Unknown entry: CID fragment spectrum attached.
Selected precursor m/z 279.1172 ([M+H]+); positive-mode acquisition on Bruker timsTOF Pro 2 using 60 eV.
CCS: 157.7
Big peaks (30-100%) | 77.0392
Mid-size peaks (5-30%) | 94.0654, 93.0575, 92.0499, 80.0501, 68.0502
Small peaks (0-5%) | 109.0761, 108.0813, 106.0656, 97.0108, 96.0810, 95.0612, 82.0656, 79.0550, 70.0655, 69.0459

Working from [M+H]+: M = 279.1172 - 1.0073 = 278.1099 Da.
Elemental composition C14H18N2O2S (+3.7 ppm, RDBE 7), picked from 28 formulas within 10 ppm.
Diagnostic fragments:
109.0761 C6H9N2+, loss of C8H10O2S
108.0813 C7H10N+, loss of C7H9NO2S
94.0654 C6H8N+, loss of C8H11NO2S
93.0575 C6H7N+, loss of C8H12NO2S
92.0499 C6H6N+, loss of C8H13NO2S
80.0501 C5H6N+, loss of C9H13NO2S
77.0392 C6H5+, loss of C8H14N2O2S; phenyl
68.0502 C4H6N+, loss of C10H13NO2S
Each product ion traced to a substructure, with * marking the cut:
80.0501 *C(*)N1CC=CC1
77.0392 *c1ccccc1
68.0502 *N1CC=CC1
Result: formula C14H18N2O2S, SMILES O=S(=O)(c1ccccc1)N1CCC(N2CC=CC2)C1
